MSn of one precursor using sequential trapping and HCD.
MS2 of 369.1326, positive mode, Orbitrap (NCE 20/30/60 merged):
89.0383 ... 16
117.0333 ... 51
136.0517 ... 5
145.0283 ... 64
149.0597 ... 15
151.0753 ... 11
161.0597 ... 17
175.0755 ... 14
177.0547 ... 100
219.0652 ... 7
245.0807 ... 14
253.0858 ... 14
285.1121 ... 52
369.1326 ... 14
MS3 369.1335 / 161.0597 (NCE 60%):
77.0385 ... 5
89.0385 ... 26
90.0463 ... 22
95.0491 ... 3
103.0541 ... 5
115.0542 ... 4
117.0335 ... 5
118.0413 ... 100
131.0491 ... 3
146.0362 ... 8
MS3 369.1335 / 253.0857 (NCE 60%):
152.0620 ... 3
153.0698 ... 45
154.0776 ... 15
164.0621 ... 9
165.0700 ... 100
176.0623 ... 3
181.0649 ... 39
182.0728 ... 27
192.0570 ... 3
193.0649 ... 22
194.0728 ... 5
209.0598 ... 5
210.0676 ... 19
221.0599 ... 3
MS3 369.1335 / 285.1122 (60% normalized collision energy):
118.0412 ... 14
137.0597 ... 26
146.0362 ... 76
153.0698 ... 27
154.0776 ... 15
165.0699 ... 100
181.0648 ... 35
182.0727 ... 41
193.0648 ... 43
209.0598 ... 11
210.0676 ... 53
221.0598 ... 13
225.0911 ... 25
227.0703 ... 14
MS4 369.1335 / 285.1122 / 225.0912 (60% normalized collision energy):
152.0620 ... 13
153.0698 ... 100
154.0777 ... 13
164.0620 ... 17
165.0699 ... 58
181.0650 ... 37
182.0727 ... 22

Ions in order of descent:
C21H21O6+, minus C11H12O4 gives C10H9O2+
- Precursor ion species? [M+H]+
- Which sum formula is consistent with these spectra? C21H20O6
- Structural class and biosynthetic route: Shikimates and Phenylpropanoids; Diarylheptanoids
- Give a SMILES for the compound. COc1cc(C=CC(=O)C=C(O)C=Cc2ccc(O)c(OC)c2)ccc1O
- Structure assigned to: (1E,4Z,6E)-5-hydroxy-1,7-bis(4-hydroxy-3-methoxyphenyl)hepta-1,4,6-trien-3-one
- Taxa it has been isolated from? Curcuma longa, Curcuma zedoaria, among others
